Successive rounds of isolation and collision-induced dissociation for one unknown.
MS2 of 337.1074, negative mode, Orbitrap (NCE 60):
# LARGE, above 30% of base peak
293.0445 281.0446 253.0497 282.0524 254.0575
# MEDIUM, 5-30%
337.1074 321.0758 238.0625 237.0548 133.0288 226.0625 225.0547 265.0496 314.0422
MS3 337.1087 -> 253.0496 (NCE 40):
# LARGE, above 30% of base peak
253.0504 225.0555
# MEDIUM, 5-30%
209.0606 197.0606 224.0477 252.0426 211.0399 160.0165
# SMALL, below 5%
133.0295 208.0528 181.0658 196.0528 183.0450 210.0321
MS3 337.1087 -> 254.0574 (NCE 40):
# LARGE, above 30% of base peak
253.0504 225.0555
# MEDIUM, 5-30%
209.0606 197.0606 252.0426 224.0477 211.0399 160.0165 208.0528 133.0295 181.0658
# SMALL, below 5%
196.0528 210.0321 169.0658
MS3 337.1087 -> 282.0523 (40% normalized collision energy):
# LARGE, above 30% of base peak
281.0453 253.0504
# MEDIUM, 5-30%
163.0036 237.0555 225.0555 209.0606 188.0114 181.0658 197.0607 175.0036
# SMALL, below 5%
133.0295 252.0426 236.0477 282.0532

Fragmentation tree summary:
C20H17O5- -(C5H8O)-> C15H9O4-
C20H17O5- -(C5H7O)-> C15H10O4-
C20H17O5- -(C4H7)-> C16H10O5-
Q: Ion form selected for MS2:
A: [M-H]-
Q: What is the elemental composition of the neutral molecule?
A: C20H18O5
Q: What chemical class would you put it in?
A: Phenylpropanoids and polyketides > Isoflavonoids
Q: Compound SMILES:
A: c1cc(O)ccc1-c1coc2cc(O)c(CC=C(C)C)c(O)c2c1=O
Q: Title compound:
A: Wighteone
